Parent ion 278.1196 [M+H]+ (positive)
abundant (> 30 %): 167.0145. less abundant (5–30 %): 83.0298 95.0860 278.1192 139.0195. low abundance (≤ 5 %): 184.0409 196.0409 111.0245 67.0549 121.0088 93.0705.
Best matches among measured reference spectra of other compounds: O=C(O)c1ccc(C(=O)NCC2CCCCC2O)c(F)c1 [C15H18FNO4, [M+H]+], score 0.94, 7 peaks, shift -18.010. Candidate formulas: C6H18F2N5O3P (+2.9 ppm), C15H16FNO3 (+3.3 ppm), C13H13F2N5 (-5.7 ppm); 22 CHNOPSFCl formulas within 10 ppm. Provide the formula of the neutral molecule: C15H16FNO3. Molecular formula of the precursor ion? C15H17FNO3+. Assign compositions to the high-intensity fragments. 184.0409 C8H7FNO3+; 167.0145 C8H4FO3+; 139.0195 C7H4FO2+; 95.0860 C7H11+. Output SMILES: O=C(O)c1ccc(C(=O)NCC2(C3CC3)CC2)c(F)c1. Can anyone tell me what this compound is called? 4-[({[1,1'-bi(cyclopropane)]-1-yl}methyl)carbamoyl]-3-fluorobenzoic acid. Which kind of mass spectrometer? Bruker timsTOF Pro 2. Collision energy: 20/40/60 eV combined. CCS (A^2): 163.4.
